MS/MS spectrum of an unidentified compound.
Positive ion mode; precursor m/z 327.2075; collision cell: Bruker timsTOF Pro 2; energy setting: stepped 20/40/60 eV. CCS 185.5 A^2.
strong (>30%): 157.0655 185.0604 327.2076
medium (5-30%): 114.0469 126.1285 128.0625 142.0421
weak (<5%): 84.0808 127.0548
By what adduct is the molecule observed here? [M+H]+
Neutral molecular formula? C20H26N2O2
Which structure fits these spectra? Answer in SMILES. c1cc2cc(OC)ccc2cc1C(=O)NC1CCN(C(C)C)CC1
